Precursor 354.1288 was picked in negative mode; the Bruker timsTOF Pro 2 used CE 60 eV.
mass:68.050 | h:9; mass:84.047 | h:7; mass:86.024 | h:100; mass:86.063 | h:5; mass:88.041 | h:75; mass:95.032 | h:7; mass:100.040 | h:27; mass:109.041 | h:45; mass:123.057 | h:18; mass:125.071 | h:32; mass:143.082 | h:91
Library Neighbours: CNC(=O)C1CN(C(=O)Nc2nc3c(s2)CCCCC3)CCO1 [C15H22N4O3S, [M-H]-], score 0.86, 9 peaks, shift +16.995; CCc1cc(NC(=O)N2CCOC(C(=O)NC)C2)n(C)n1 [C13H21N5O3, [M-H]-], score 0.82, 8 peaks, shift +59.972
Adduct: [M+HCOO]-
Neutral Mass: 309.1300
Candidate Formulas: C15H20FN3OS (-1.7 ppm), C12H18F3N3O3 (+1.8 ppm), C10H18ClF2N7 (+8.3 ppm), C7H16F5N7O (-9.9 ppm); 33 CHNOPSFCl formulas within 10 ppm
Formula: C12H18F3N3O3
Fragments: 143.082 C6H11N2O2-; 125.071 C6H9N2O-; 109.041 C5H5N2O-; 88.041 C3H6NO2-; 86.024 C3H4NO2-
Smiles: C(=O)(NCC1(C(F)(F)F)CC1)N1CCOC(C(=O)NC)C1
